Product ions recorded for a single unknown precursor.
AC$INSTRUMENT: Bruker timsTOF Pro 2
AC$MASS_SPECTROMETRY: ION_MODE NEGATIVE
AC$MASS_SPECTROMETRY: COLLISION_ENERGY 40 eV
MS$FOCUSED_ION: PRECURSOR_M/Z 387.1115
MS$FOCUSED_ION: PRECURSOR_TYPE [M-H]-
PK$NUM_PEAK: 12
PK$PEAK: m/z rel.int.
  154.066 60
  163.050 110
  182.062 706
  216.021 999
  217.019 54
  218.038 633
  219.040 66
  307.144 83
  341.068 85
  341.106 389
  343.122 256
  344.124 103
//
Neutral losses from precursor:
CO2 (carbon dioxide) to 343.122; CH2O2 (formic acid (or H2O + CO)) to 341.106
What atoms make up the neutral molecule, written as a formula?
C20H21ClN2O4
Resolved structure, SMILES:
CC1CCC(C(=O)O)CN1C(=O)c1ccc(=O)n(Cc2ccccc2Cl)c1
